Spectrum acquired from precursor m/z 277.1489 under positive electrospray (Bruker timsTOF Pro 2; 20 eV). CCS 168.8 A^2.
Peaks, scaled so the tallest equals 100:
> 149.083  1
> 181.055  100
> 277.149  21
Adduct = [M+H]+
Formula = C14H20N4S
Precursor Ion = C14H21N4S+
Fragments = 181.055 C7H9N4S+
Smiles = c1(C)cc2nnc(SC3CCCC3(C)C)n2c(C)n1
